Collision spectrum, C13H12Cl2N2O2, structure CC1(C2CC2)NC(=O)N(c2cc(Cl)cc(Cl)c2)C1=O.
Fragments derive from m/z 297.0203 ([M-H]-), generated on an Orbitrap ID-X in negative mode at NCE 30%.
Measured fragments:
tall [over 30%]:
159.9719 254.0137 297.0197
medium [5 to 30%]:
41.9981 110.0606
short [up to 5%]:
281.9963
